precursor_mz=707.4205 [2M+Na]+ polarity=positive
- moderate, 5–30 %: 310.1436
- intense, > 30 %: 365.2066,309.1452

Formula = C18H26N6O
Fragments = 365.2066 C18H26N6NaO+; 309.1452 C16H17N6O+
Smiles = CC(C)(C)n1nc(C(=O)Nc2nnc(C3CCCC3)[nH]2)cc1C1CC1
Instrument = Bruker timsTOF Pro 2
Collision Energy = 60 eV
Ccs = 289.9
